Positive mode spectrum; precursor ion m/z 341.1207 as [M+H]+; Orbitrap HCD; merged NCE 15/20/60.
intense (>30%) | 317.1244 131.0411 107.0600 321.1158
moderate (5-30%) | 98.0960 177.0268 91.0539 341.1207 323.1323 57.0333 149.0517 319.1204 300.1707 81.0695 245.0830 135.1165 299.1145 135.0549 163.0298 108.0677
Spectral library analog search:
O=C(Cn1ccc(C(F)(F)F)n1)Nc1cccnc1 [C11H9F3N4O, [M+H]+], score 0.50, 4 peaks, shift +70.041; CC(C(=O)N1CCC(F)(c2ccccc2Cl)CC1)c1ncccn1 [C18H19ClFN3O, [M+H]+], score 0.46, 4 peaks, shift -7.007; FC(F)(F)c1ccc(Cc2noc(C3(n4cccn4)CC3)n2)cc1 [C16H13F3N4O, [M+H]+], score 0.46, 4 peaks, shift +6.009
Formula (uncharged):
C15H15F3N4O2
Formula, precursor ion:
C15H16F3N4O2+
Write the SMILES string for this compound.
CCC(=O)Nc1ccc(NC(=O)c2cc(C(F)(F)F)nn2C)cc1
